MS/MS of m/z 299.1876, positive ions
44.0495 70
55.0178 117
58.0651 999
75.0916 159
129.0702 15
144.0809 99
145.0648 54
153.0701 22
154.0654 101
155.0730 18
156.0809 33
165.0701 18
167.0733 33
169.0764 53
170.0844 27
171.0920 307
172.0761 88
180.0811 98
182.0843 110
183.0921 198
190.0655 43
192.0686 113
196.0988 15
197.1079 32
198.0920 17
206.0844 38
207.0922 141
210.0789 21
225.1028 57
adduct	[M+H]+
formula	C17H22N4O
fragments	207.0922 C14H11N2+; 183.0921 C12H11N2+; 171.0920 C11H11N2+; 75.0916 C3H11N2+; 58.0651 C3H8N+
class	Substituted pyrroles
smiles	C=CC(=O)Nc1cccc(-c2c[nH]cc2CN(C)CCN)c1
instrument	Orbitrap ID-X
collision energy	NCE 60
